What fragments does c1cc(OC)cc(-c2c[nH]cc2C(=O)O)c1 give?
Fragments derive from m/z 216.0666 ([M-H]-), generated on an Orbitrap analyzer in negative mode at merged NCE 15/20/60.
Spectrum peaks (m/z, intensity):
MAJOR, 30-100%	129.0582 172.0763
MODERATE, 5-30%	157.0530 216.0662
